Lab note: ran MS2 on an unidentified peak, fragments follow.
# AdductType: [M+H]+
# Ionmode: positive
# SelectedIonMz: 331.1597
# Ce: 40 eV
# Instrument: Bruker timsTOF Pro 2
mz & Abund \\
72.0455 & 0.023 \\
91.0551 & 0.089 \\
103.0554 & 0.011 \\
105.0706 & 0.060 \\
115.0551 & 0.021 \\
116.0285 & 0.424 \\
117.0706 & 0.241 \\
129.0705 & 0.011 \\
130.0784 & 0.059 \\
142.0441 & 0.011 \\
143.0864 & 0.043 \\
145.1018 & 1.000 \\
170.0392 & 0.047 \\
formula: C17H22N4OS
smiles: Cc1nnc(SCCC(=O)NC2CCCCc3ccccc32)[nH]1
